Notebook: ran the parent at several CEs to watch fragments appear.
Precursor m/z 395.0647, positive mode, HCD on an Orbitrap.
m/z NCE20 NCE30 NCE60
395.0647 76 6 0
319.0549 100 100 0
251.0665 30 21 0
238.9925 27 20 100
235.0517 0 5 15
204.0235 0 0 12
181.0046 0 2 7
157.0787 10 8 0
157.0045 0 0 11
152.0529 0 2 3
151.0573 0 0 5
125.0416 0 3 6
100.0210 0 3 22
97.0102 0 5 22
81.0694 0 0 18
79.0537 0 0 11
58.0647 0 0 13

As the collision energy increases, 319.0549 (C17H16ClO2S+) gives way to 238.9925 (C11H8ClO2S+) as the dominant ion.
1. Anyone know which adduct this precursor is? [M+H]+
2. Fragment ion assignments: 319.0549 C17H16ClO2S+, 251.0665 C12H15N2S2+, 238.9925 C11H8ClO2S+, 235.0517 C13H12ClO2+, 157.0787 C7H13N2S+, 157.0045 C7H6ClO2+, 100.0210 C4H6NS+, 97.0102 C5H5S+
3. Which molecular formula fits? C18H19ClN2O2S2
4. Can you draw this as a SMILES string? S=C1NC(C)(C)CC2(CC(c3cccs3)c3cc(Cl)c(O)cc3O2)N1
